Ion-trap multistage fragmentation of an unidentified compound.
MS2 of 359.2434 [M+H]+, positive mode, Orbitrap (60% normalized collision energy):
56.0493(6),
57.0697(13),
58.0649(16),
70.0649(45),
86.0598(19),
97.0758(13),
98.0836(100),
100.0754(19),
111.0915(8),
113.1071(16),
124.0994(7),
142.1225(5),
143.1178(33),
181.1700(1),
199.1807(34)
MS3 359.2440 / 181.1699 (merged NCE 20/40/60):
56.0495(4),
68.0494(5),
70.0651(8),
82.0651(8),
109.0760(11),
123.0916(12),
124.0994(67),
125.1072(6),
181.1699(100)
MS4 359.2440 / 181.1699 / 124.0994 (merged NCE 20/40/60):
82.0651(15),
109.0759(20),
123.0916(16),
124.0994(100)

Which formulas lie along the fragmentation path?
C20H31N4O2+, minus C9H10N2O2 gives C11H21N2+, minus C4H9 gives C7H12N2+
Molecular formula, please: C20H30N4O2. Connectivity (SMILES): Cc1ccc(-c2noc(CN3CCN(CC(O)C(C)(C)C)CC3)n2)cc1.
